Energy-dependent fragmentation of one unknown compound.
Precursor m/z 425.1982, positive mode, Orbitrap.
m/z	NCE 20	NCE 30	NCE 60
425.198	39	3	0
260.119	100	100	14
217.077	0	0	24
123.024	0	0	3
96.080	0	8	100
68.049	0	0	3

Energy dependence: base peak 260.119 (C14H15FN3O+) at low CE -> 96.080 (C6H10N+) at high CE.
- Which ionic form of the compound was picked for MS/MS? [M+H]+
- What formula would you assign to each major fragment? 260.119 C14H15FN3O+, 217.077 C12H10FN2O+, 96.080 C6H10N+
- Proposed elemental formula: C23H25FN4O3
- Structure, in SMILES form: N(C(=O)CN1CCC(c2nnc(-c3ccc(F)cc3)o2)CC1)c1ccccc1OCC
